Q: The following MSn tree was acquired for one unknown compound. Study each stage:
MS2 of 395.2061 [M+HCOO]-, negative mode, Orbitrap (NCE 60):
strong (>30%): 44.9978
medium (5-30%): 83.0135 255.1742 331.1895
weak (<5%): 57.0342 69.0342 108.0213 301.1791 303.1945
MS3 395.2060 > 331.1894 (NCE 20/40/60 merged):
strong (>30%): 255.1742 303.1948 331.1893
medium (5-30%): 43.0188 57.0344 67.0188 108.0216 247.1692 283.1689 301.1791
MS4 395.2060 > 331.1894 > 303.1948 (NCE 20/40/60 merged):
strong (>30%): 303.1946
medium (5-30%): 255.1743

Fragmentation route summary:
C21H31O7- -(CH4O3)-> C20H27O4- -(CO)-> C19H27O3-
{"formula": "C20H30O5", "class": "Prenol lipids / Terpene lactones", "np_class": "Terpenoids; Diterpenoids; Labdane diterpenoids", "smiles": "C=C1CCC2C(C)(CO)C(O)CCC2(C)C1CC(O)C1=CCOC1=O", "main_family": "Acanthaceae"}
